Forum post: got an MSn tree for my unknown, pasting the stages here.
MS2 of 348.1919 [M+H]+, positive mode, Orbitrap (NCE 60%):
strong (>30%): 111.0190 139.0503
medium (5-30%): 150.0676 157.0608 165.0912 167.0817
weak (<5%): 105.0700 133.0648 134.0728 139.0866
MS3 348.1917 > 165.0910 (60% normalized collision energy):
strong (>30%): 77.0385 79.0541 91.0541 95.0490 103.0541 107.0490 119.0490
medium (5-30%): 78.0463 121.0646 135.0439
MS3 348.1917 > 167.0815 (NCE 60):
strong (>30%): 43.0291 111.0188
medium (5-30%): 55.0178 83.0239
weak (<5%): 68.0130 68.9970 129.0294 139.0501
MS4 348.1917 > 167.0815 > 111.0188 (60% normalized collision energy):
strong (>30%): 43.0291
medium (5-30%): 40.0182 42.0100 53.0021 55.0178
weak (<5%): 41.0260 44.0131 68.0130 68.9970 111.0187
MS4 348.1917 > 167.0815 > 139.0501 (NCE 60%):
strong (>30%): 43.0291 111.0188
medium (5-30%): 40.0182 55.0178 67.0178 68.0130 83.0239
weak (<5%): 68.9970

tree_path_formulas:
C18H26N3O4+ -(C8H13N3O2)-> C10H13O2+
C18H26N3O4+ -(C10H15NO2)-> C8H11N2O2+ -(C4H8)-> C4H3N2O2+
C18H26N3O4+ -(C10H15NO2)-> C8H11N2O2+ -(C2H4)-> C6H7N2O2+
- Which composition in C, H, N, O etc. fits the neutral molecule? C18H25N3O4
- SMILES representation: c1(OC)cc(CCNC(=O)c2cn(CC)nc2OCC)ccc1OC
